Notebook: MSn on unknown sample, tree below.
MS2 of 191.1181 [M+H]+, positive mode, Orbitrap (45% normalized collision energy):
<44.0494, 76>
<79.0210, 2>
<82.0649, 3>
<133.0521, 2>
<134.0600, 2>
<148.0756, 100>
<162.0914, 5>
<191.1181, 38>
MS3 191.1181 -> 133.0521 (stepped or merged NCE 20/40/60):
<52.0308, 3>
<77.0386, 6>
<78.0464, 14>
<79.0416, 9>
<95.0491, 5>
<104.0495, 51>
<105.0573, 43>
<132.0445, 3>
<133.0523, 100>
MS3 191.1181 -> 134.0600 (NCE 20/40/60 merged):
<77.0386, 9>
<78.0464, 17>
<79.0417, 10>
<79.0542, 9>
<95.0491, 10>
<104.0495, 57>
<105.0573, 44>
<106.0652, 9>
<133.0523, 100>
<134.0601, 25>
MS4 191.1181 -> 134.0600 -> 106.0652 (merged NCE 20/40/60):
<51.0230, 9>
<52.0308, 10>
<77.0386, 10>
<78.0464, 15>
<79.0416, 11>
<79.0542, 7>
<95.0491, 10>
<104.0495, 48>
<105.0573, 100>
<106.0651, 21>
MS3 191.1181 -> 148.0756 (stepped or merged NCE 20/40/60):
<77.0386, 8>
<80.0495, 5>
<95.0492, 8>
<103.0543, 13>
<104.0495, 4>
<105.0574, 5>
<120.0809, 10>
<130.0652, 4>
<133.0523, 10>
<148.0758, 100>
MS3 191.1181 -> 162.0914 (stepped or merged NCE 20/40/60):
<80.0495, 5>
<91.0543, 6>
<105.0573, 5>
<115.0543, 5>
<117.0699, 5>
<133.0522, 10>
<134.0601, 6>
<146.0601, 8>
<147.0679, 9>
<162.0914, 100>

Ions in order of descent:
C11H15N2O+ -(C3H8N)-> C8H7NO+
C11H15N2O+ -(C3H7N)-> C8H8NO+ -(CO)-> C7H8N+
C11H15N2O+ -(C2H5N)-> C9H10NO+
C11H15N2O+ -(CH3N)-> C10H12NO+
FORMULA: C11H14N2O
CLASS: Cytisine and derivatives
SMILES: c1(=O)cccc2n1CC1CNCC2C1
NAME: Cytisine
MAIN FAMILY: Fabaceae
